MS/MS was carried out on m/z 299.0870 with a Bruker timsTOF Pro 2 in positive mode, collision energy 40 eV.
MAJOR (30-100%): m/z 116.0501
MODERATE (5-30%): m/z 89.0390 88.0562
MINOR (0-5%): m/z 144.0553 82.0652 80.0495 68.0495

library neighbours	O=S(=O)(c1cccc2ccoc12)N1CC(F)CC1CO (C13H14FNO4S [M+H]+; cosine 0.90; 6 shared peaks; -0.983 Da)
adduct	[M+H]+
candidate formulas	C21H11FO (+1.1 ppm), C9H14F3N4O2P (-3.1 ppm), C13H15FN2O3S (+3.3 ppm), C24H10 (+4.9 ppm), C10H11FN6O4 (-9.6 ppm); 54 CHNOPSFCl formulas within 10 ppm
formula	C13H15FN2O3S
smiles	Cc1ccc(C#N)cc1S(=O)(=O)N1CC(F)CC1CO
